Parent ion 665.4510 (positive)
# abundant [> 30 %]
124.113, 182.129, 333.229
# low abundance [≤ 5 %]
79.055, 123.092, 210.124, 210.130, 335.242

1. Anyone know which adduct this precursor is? [2M+H]+
2. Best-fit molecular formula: C18H28N4O2
3. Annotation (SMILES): Cc1nc(CC2CCCN(C(=O)C3CC4CCCCC4N3)C2)no1
4. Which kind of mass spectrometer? Bruker timsTOF Pro 2
5. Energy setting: 60 eV
6. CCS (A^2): 251.1
